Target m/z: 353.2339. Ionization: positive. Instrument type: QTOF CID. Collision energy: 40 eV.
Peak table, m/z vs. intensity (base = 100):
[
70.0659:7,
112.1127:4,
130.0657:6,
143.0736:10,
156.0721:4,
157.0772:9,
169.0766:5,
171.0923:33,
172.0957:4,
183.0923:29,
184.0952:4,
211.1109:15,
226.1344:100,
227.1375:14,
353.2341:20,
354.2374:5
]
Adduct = [M+H]+
Formula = C21H28N4O
Fragments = 226.1344 C14H16N3+; 183.0923 C12H11N2+; 171.0923 C11H11N2+
Smiles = CC1CCCCN1C(=O)CN1CCN(c2ccnc3ccccc23)CC1
